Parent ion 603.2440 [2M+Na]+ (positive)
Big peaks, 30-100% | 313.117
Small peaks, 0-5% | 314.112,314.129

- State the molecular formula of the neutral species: C15H18N2O4
- Instrument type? Bruker timsTOF Pro 2
- CE: 20 eV
- Collision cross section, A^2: 240.3
